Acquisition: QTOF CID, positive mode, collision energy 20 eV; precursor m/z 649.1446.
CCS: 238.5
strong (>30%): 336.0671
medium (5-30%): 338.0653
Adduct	[2M+Na]+
Neutral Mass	313.0773
Formula	C17H15NO3S
